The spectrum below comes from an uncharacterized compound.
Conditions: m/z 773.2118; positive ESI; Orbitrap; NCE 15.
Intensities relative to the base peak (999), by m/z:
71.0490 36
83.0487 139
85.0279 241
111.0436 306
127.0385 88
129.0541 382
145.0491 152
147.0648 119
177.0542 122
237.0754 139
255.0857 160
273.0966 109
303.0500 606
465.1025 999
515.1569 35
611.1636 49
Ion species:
[M+H]+
Enter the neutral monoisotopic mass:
772.2062
What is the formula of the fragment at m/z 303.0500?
C15H11O7+
What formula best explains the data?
C33H40O21
Based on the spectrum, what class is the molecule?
Flavonoids / Flavonoid glycosides
Functional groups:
phenol, alcohol, glycoside, benzene ring
SMILES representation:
CC1OC(Oc2c(-c3ccc(O)c(O)c3)oc3cc(OC4OC(CO)C(O)C(O)C4O)cc(O)c3c2=O)C(O)C(O)C1OC1OC(CO)C(O)C(O)C1O
